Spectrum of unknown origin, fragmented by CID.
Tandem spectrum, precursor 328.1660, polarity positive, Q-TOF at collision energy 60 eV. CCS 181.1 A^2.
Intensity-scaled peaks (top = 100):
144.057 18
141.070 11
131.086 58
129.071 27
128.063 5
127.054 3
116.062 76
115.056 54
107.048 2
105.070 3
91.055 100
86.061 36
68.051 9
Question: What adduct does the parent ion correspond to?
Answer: [M+H]+
Question: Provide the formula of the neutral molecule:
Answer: C18H21N3O3
Question: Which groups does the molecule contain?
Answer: amide, alcohol, benzene ring, pyrrolidine
Question: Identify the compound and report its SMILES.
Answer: Cc1ccc(C=CCC(=O)N2CC(O)CC2c2nc(C)no2)cc1
